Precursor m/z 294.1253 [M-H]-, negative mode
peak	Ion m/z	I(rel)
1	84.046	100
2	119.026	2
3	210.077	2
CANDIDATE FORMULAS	C17H17N3O2 (+1.7 ppm), C12H18ClN7 (+4.6 ppm), C10H14FN9O (+6.9 ppm); 24 CHNOPSFCl formulas within 10 ppm
FORMULA	C17H17N3O2
FRAGMENTS	84.046 C4H6NO-
RDBE	11
SMILES	O=C(Nc1cccnc1)c1cccc(CN2CCCC2=O)c1
NAME	3-[(2-oxopyrrolidin-1-yl)methyl]-N-(pyridin-3-yl)benzamide
INSTRUMENT	Bruker timsTOF Pro 2
COLLISION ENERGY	60 eV
CCS	177.9
